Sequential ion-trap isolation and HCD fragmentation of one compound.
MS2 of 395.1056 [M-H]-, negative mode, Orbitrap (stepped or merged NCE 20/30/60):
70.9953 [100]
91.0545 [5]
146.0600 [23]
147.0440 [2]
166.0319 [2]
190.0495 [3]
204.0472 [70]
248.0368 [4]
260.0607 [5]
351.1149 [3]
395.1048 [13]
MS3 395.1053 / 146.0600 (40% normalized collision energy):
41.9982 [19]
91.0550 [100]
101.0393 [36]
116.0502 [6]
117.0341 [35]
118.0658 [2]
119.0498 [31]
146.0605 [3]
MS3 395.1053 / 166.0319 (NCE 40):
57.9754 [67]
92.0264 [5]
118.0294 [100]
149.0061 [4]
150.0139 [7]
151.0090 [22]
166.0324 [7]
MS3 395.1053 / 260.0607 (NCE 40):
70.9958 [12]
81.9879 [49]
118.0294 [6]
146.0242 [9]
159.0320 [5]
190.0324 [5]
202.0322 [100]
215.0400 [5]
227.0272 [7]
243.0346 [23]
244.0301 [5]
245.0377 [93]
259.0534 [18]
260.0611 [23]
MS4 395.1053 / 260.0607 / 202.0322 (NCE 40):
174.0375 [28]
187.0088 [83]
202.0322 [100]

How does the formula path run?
C21H19N2O4S-, minus C12H11NO3S gives C9H8NO-
What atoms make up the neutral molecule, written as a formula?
C21H20N2O4S
Identify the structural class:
Organic acids and derivatives > Carboxylic acids and derivatives > Amino acids, peptides, and analogues
Any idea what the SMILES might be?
COc1cccc(-c2nc(C)c(C(=O)NC(Cc3ccccc3)C(=O)O)s2)c1
Compound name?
EiM08-12838
